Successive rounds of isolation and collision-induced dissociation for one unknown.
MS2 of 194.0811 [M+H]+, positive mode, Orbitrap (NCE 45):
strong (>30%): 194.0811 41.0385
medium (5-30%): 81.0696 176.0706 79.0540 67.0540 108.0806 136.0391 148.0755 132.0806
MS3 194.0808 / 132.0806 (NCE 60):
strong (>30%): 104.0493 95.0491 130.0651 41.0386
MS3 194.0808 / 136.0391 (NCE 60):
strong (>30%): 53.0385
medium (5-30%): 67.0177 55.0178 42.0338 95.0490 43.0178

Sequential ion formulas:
C10H12NO3+, minus CH2O3 gives C9H10N+
C10H12NO3+, minus C3H6O gives C7H6NO2+
1. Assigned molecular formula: C10H11NO3
2. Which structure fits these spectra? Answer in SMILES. Cc1cc(=O)c(C(=O)O)cn1C1CC1
